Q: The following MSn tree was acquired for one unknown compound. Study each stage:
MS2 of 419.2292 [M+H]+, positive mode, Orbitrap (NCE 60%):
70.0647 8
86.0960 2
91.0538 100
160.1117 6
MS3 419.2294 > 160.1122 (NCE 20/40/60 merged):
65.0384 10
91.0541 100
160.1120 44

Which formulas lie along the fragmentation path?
C21H31N4O5+ -(C10H17N3O5)-> C11H14N+
Q: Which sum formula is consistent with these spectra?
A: C21H30N4O5
Q: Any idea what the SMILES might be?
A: O=C(NCC(N)=O)C(CC(C)C)NC(=O)C1CCCN1C(=O)OCc1ccccc1
Q: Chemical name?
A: Z-Pro-leu-gly-NH2
